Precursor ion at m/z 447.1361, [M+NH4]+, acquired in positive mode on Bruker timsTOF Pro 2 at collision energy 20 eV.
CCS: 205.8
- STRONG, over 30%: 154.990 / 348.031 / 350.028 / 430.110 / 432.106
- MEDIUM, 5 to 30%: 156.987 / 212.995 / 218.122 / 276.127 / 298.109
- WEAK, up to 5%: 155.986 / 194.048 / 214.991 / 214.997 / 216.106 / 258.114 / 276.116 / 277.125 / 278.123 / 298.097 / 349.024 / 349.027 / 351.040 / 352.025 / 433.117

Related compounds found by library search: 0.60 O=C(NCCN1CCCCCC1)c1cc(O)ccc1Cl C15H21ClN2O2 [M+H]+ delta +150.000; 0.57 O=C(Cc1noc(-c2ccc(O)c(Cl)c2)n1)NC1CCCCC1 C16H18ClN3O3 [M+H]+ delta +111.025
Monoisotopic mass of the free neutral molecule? 429.1013
Neutral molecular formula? C19H24ClNO6S
Any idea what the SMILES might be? C1C(N(C(=O)COC(=O)c2cc(Cl)ccc2O)C2CCCCC2)CCS1(=O)=O
